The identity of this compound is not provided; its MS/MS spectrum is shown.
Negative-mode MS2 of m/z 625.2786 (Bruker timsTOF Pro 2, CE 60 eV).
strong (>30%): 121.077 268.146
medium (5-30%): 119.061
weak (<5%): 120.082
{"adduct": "[2M-H]-", "neutral_mass": "313.1426", "precursor_ion": "C34H37N6O6-", "fragments": "268.146 C16H18N3O-; 121.077 C7H9N2-; 120.082 C8H10N-; 119.061 C7H7N2-", "formula": "C17H19N3O3", "rdbe": "10", "groups": "carboxylic acid, amide, benzene ring, pyrazole", "smiles": "C1CCc2c(C(=O)Nc3cccc(C(C)C(=O)O)c3)cnn2C1"}
